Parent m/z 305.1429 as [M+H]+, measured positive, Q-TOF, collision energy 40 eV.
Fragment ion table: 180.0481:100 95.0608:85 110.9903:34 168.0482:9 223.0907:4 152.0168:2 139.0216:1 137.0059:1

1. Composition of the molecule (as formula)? C15H20N4OS
2. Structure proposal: Cn1ccnc1CN1CCCN(C(=O)c2ccsc2)CC1
